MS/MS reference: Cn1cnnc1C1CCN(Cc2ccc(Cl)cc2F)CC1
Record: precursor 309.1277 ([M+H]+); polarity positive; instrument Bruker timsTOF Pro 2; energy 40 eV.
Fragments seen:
(82.0659 : 3) C5H8N+; (84.0566 : 2) C3H6N3+; (107.0297 : 2) C7H4F+; (143.0065 : 100) C7H5ClF+
(224.0643 : 13) C12H12ClFN+; (309.1287 : 2) C15H19ClFN4+
Ion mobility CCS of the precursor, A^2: 169.1
